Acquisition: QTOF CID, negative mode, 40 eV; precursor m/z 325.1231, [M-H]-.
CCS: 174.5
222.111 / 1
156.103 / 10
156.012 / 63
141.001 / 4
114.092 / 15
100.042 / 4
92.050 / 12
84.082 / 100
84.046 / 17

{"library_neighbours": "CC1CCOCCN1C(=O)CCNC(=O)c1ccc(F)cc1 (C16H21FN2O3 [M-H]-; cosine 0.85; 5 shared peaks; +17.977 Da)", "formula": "C15H22N2O4S", "fragments": "156.012 C6H6NO2S-; 114.092 C6H12NO-; 92.050 C6H6N-; 84.082 C5H10N-; 84.046 C4H6NO-", "smiles": "CC1CCOCCN1C(=O)CCNS(=O)(=O)c1ccccc1"}
